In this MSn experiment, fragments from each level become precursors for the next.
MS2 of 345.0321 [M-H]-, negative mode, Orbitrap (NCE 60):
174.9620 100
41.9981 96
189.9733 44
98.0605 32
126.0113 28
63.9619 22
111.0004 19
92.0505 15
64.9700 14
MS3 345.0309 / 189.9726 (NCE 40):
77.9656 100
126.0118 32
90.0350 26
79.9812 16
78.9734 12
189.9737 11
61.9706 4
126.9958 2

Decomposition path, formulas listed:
C13H14ClN2O5S-, minus C7H9NO3 gives C6H5ClNO2S-
formula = C13H15ClN2O5S
smiles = NC(=O)C1CCCN(S(=O)(=O)c2ccc(C(=O)O)cc2Cl)C1
